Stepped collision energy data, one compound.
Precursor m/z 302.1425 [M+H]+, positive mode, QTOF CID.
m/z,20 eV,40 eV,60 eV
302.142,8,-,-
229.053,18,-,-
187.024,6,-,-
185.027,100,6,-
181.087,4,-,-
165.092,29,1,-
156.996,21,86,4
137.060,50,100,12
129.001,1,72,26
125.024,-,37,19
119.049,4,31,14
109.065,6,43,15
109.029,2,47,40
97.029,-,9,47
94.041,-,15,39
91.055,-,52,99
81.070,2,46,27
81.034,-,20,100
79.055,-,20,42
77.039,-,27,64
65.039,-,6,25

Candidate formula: C14H23NO4S
What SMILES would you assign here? CCOc1ccc(OCC)c(S(=O)(=O)NCC(C)C)c1
